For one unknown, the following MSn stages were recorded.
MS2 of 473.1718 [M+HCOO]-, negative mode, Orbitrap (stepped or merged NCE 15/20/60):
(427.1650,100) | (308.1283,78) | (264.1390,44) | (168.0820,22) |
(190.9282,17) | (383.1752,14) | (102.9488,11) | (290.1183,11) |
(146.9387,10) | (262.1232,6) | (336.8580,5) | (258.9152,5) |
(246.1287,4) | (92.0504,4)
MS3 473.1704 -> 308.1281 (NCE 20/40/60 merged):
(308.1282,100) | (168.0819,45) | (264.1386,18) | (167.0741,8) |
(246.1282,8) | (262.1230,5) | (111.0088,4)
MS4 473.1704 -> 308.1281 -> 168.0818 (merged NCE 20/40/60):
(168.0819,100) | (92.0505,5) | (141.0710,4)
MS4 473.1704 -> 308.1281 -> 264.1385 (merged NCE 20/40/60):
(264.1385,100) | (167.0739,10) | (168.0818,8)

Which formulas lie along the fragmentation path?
C27H25N2O6- -(C8H7NO3)-> C19H18NO3- -(C7H8O3)-> C12H10N-
C27H25N2O6- -(C8H7NO3)-> C19H18NO3- -(CO2)-> C18H18NO-
{"formula": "C26H24N2O4", "smiles": "O=C(Nc1ccccc1)Nc1ccc(-c2ccc(C(=O)C3CCCC3C(=O)O)cc2)cc1"}
